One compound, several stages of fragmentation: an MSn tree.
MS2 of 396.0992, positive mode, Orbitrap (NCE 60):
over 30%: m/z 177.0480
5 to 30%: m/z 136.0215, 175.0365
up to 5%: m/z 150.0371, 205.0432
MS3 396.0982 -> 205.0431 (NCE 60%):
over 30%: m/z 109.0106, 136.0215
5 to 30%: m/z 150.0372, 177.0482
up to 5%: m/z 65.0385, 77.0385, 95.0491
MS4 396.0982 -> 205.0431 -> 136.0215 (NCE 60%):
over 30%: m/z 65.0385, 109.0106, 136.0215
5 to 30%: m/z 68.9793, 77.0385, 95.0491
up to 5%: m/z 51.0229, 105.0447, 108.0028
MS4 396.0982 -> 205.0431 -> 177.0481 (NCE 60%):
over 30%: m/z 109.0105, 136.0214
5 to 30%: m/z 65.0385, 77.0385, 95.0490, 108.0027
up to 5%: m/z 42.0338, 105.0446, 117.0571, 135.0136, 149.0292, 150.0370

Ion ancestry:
C18H17F3N3O2S+ -(C8H8F3NO)-> C10H9N2OS+ -(C3H3NO)-> C7H6NS+
C18H17F3N3O2S+ -(C8H8F3NO)-> C10H9N2OS+ -(CO)-> C9H9N2S+
1. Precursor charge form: [M+H]+
2. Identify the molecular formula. C18H16F3N3O2S
3. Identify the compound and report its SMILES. CN(CC(=O)NCc1ccc(OC(F)(F)F)cc1)c1nc2ccccc2s1
